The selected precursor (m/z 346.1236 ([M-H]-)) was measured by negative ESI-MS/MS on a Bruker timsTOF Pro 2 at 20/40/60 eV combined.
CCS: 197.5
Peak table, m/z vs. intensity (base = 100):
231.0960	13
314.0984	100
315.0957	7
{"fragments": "314.0984 C16H16N3O2S-; 231.0960 C13H15N2S-", "neutral_losses": "CH4O (methanol) to 314.0984", "formula": "C17H21N3O3S", "rdbe": "9", "name": "methyl N-({[4-(4-tert-butylphenyl)-1,3-thiazol-2-yl]carbamoyl}methyl)carbamate", "smiles": "COC(=O)NCC(=O)Nc1nc(-c2ccc(C(C)(C)C)cc2)cs1"}
